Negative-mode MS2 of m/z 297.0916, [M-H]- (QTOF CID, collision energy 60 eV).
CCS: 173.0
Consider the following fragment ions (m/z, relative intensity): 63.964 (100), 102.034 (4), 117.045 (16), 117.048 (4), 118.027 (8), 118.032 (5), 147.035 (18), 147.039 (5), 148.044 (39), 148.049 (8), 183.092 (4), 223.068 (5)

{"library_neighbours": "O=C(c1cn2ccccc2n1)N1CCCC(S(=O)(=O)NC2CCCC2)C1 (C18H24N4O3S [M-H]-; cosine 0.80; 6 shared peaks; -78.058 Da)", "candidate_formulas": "C13H18N2O4S (+0.5 ppm), C14H19FN2S2 (+5.1 ppm), C17H10N6 (+7.3 ppm), C13H15FN2O5 (+8.0 ppm); 45 CHNOPSFCl formulas within 10 ppm", "formula": "C13H18N2O4S", "rdbe": "6", "groups": "amide, sulfonamide, benzene ring", "smiles": "CONC(=O)c1cccc(S(=O)(=O)NC2CCCC2)c1"}
